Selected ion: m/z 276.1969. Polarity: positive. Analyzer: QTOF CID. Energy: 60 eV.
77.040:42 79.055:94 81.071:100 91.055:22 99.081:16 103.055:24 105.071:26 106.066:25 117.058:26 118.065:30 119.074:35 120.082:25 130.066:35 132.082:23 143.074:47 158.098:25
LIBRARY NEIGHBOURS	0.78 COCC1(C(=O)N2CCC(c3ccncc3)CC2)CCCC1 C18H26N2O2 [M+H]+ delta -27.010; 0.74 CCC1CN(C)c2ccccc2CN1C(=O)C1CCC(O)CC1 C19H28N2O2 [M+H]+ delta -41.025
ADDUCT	[M+H]+
FORMULA	C17H25NO2
PRECURSOR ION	C17H26NO2+
GROUPS	amide; benzene ring
SMILES	CCc1cccc(CC)c1NC(=O)C1CC(C)CCO1
